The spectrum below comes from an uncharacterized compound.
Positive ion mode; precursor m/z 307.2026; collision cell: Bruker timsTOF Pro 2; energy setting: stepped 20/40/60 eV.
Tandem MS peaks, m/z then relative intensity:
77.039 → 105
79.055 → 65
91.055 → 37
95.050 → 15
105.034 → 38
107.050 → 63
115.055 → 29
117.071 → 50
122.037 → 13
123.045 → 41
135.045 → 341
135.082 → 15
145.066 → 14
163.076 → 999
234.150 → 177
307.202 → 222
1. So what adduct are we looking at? [M+H]+
2. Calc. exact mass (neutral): 306.1943
3. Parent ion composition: C17H27N2O3+
4. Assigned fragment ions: 234.150 C14H20NO2+, 163.076 C10H11O2+, 135.045 C8H7O2+
5. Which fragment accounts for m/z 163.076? C10H11O2+
6. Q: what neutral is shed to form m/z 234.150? C3H7NO
7. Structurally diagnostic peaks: 91.055 = benzyl/tropylium; 77.039 = phenyl
8. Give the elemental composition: C17H26N2O3
9. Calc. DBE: 6
10. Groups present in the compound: amide; secondary amine; benzene ring
11. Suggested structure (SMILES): CC(C)C(NCc1cccc2c1OCCCO2)C(=O)N(C)C
12. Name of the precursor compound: 2-{[(3,4-dihydro-2H-1,5-benzodioxepin-6-yl)methyl]amino}-N,N,3-trimethylbutanamide
